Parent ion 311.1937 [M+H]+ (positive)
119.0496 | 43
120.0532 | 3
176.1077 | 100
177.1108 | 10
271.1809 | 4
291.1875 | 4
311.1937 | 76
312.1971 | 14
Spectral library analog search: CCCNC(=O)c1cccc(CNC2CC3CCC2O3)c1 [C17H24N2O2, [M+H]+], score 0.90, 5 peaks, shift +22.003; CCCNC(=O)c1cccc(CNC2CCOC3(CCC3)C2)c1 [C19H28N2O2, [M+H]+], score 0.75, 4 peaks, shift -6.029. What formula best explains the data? C17H24F2N2O. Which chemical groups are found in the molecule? amide; secondary amine; benzene ring. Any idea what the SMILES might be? CCCNC(=O)c1cccc(CNC2CC(CF)(CF)C2)c1. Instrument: Bruker timsTOF Pro 2. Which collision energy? 20 eV. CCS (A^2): 184.3.
